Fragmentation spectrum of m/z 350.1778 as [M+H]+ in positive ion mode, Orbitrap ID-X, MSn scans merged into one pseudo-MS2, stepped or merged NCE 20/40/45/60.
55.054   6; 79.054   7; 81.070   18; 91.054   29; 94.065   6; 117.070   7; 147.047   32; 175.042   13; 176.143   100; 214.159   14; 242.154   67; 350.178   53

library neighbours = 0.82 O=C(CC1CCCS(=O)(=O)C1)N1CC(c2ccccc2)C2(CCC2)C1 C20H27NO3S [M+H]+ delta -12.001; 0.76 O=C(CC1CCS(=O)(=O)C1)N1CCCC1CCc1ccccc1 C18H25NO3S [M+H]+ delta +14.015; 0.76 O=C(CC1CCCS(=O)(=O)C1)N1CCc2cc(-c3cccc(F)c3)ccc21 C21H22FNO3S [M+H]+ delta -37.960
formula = C19H27NO3S
fragments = 242.154 C16H20NO+, 176.143 C12H18N+, 147.047 C6H11O2S+
smiles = O=C(CC1CCCS(=O)(=O)C1)N1CCC(Cc2ccccc2)CC1
